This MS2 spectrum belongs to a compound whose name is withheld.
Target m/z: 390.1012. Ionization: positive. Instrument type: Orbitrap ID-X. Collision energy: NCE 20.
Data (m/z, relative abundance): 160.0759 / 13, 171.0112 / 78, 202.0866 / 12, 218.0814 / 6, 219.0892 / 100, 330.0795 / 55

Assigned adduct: [M+H]+. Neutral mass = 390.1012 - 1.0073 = 389.0939 Da.
formula_candidates=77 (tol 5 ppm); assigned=C19H19NO6S; error=+1.6 ppm; rdbe=11
Fragment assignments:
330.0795 C17H16NO4S+, loss of acetic acid (C2H4O2)
219.0892 C12H13NO3+, loss of C7H7O3S
202.0866 C12H12NO2+, loss of C7H8O4S
171.0112 C7H7O3S+, loss of C12H13NO3
160.0759 C10H10NO+, loss of C9H10O5S
Proposed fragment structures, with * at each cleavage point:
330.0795 *Cc1cn(S(=O)(=O)c2ccc(OC)cc2)c2ccc(OC)cc12
219.0892 *n1cc(CCC(=O)O)c2cc(OC)ccc21
202.0866 *C(=O)CCc1cn(*)c2ccc(OC)cc12
171.0112 *S(=O)(=O)c1ccc(OC)cc1
Top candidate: Indeglitazar, C19H19NO6S, SMILES COc1ccc(S(=O)(=O)n2cc(CCC(=O)O)c3cc(OC)ccc32)cc1
